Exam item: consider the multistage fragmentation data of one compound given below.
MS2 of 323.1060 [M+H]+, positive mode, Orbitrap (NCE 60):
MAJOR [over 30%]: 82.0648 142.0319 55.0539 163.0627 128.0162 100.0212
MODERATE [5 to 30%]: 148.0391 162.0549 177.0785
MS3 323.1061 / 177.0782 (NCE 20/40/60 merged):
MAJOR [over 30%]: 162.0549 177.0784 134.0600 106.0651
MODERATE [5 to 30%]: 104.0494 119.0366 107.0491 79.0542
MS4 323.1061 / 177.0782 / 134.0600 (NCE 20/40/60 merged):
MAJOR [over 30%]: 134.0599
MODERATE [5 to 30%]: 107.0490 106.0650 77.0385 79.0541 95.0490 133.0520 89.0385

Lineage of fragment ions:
C15H19N2O4S+, minus C5H8NO2S gives C10H11NO2+, minus C2H3O gives C8H8NO+
Q: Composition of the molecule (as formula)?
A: C15H18N2O4S
Q: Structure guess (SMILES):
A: COc1ccc(NC(=O)CSc2nc(C)c(C)o2)cc1OC
Q: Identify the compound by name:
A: N-(3,4-dimethoxyphenyl)-2-[(4,5-dimethyl-1,3-oxazol-2-yl)sulfanyl]acetamide
